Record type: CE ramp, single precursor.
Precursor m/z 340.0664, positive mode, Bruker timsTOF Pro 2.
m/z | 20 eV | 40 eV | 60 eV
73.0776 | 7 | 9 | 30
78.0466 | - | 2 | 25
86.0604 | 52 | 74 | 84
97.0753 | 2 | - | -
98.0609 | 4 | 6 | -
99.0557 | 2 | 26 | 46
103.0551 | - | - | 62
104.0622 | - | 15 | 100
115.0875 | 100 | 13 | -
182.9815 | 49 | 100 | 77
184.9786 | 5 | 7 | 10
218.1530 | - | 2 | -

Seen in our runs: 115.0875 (C5H11N2O+) tops the low-energy scan, 104.0622 (C8H8+) tops the high-energy scan.
{"adduct": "[M+H]+", "fragments": "182.9815 C8H8Br+; 115.0875 C5H11N2O+; 104.0622 C8H8+; 103.0551 C8H7+; 99.0557 C4H7N2O+; 86.0604 C4H8NO+; 73.0776 C3H9N2+", "formula": "C14H18BrN3O2", "smiles": "O=C1CCN(C(=O)NCc2cc(C)ccc2Br)CCN1", "name": "N-[(2-bromo-5-methylphenyl)methyl]-5-oxo-1,4-diazepane-1-carboxamide"}
